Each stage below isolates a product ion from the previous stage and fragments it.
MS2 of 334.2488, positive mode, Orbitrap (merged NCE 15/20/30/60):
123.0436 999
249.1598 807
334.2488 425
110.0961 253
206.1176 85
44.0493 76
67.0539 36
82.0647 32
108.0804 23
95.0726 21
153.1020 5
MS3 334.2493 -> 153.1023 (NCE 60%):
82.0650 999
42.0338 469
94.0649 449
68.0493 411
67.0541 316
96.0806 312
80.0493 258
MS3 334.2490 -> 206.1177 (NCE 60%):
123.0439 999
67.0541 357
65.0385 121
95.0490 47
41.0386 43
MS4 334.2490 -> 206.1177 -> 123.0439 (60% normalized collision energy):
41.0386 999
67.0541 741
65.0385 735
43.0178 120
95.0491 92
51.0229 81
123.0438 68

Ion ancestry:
C19H32N3O2+ -(C11H19NO)-> C8H13N2O+
C19H32N3O2+ -(C7H16N2)-> C12H16NO2+ -(C5H9N)-> C7H7O2+
{"adduct": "[M+H]+", "formula": "C19H31N3O2", "smiles": "Cc1cc(C)c(C(=O)NCC2(N3CCCCC3)CCN(C)CC2)o1"}
